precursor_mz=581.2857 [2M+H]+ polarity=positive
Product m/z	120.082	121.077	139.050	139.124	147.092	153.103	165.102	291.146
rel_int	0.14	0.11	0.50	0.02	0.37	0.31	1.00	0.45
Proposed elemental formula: C14H18N4O3
State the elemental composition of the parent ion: C28H37N8O6+
Identify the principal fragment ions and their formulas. 291.146 C14H19N4O3+, 165.102 C9H13N2O+, 153.103 C8H13N2O+, 147.092 C9H11N2+, 139.050 C6H7N2O2+
Candidate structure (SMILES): Cc1ocnc1C(=O)NCC1CCCOC1c1cn[nH]c1
Which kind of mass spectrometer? Bruker timsTOF Pro 2
Collision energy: 40 eV
Collision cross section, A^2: 244.3
